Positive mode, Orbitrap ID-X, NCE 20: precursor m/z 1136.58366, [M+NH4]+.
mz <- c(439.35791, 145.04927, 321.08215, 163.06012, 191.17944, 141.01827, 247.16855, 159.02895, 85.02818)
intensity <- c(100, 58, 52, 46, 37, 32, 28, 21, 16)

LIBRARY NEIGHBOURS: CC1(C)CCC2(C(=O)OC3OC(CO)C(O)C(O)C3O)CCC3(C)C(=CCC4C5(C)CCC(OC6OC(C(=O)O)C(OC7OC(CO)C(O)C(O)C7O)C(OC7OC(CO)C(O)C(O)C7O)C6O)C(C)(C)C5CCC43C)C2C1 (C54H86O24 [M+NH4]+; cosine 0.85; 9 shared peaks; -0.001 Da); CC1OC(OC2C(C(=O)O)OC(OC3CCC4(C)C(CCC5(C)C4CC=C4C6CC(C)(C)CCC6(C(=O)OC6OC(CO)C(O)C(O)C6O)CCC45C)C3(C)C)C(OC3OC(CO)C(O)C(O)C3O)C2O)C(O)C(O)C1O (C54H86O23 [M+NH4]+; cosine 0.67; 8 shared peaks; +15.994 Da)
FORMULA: C54H86O24
SMILES: CC1(C)CCC2(C(=O)OC3OC(CO)C(O)C(O)C3O)CCC3(C)C(=CCC4C5(C)CCC(OC6OC(C(=O)O)C(OC7OC(CO)C(O)C(O)C7O)C(O)C6OC6OC(CO)C(O)C(O)C6O)C(C)(C)C5CCC43C)C2C1
